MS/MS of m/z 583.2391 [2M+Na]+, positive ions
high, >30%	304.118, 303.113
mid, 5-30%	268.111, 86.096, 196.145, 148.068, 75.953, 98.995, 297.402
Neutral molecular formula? C14H20N2O2S. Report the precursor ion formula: C28H40N4NaO4S2+. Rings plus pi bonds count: 6. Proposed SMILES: O(CC)c1ccccc1CN(C)C(=O)C1CSCN1. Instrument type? Bruker timsTOF Pro 2. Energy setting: 60 eV. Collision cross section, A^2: 246.1.
